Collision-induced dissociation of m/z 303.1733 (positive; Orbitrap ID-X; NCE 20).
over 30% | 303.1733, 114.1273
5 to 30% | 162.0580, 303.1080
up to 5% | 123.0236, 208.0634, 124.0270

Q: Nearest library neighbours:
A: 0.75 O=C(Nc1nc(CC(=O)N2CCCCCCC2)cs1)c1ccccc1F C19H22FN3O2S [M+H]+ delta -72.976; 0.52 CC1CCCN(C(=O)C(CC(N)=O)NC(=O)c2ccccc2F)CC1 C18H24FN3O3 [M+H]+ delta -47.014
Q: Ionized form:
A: [M+H]+
Q: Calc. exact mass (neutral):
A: 302.1664
Q: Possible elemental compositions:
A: C14H26N2O3S (-1.3 ppm), C12H20F2N6O (-2.1 ppm), C14H23F5O (-2.9 ppm), C22H22O (-3.4 ppm); 10 CHNOPSFCl formulas within 5 ppm
Q: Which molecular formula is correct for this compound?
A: C14H26N2O3S
Q: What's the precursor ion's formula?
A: C14H27N2O3S+
Q: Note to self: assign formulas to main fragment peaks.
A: 162.0580 C6H12NO2S+, 114.1273 C7H16N+
Q: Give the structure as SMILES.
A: CC1CC(C)CN(C(=O)C2CCCN(S(C)(=O)=O)C2)C1
